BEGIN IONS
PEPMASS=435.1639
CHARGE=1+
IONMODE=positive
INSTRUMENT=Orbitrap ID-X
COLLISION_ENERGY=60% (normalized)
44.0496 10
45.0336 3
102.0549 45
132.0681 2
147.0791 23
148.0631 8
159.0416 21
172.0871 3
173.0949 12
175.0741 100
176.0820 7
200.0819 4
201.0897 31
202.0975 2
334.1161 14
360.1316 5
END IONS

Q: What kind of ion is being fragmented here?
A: [M+H]+
Q: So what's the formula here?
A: C21H21F3N4O3
Q: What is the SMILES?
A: Cc1nc2ccc(NCc3cccc(C(F)(F)F)c3)cc2n(CCNC(=O)CO)c1=O
